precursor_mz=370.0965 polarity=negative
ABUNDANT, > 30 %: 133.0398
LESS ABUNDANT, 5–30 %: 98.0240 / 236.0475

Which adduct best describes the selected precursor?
[M-H]-
Formulas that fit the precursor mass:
C19H18ClN3O3 (+0.3 ppm), C12H23ClF4NO3P (-0.7 ppm), C18H10FN9 (-1.5 ppm), C13H22FNO8S (-3.3 ppm), C17H17N5O3S (-3.9 ppm); 55 CHNOPSFCl formulas within 5 ppm
Elemental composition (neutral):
C19H18ClN3O3
Which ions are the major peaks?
236.0475 C12H11ClNO2-
Likely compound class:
Organoheterocyclic compounds > Benzisoxazoles
Structure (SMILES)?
O=C(CCC(=O)Nc1noc2ccccc12)NCCc1ccc(Cl)cc1
Any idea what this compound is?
N-(1,2-BENZOXAZOL-3-YL)-N'-[2-(4-CHLOROPHENYL)ETHYL]BUTANEDIAMIDE
Instrument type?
Orbitrap ID-X
Which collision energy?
NCE 20%
